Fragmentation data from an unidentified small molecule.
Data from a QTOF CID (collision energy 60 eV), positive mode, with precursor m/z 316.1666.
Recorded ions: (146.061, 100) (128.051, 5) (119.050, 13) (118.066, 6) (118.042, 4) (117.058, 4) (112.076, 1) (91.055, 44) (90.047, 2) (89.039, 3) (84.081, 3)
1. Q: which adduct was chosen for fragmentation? [M+H]+
2. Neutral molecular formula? C17H21N3O3
3. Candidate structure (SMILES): CNC(=O)C1CCCN(C(=O)CN2Cc3ccccc3C2=O)C1
